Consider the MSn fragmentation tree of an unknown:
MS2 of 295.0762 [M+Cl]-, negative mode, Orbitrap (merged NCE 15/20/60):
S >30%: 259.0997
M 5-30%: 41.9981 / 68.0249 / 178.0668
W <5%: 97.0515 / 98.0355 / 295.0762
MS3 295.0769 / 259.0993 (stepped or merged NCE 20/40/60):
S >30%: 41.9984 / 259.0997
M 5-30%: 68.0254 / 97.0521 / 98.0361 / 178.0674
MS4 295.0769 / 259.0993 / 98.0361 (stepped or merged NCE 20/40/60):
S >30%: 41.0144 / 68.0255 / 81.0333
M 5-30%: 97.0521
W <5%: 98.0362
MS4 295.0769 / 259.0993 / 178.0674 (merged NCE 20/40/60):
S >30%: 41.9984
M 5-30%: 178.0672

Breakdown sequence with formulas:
C13H13ClFN4O-, minus ClH gives C13H12FN4O-, minus C3H3N3 gives C10H9FNO-
1. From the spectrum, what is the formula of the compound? C13H13FN4O
2. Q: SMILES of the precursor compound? O=C(NCc1ncn[nH]1)C1CC1c1ccc(F)cc1
